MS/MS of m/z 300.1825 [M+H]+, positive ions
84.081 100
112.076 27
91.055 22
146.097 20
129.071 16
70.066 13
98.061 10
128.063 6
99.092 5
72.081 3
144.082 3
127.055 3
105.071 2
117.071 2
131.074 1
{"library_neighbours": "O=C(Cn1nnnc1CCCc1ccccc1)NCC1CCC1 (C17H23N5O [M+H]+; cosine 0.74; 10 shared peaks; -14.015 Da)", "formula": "C16H21N5O", "smiles": "O=C(Cn1nnnc1CCCc1ccccc1)N1CCCC1", "instrument": "Bruker timsTOF Pro 2", "collision_energy": "40 eV", "ccs": "170.8"}
